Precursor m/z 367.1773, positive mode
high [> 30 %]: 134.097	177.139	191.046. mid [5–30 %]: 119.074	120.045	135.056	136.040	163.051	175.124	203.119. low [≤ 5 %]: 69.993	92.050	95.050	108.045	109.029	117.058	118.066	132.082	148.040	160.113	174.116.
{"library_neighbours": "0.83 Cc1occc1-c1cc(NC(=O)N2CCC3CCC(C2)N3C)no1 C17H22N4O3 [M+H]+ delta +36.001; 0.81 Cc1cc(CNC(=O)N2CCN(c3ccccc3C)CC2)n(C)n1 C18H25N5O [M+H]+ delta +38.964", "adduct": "[M+H]+", "formula": "C20H22N4O3", "smiles": "Cc1ccccc1N1CCN(C(=O)Nc2cc(-c3ccoc3C)on2)CC1", "name": "N-[5-(2-methylfuran-3-yl)-1,2-oxazol-3-yl]-4-(2-methylphenyl)piperazine-1-carboxamide", "instrument": "Bruker timsTOF Pro 2", "collision_energy": "40 eV", "ccs": "186.4"}
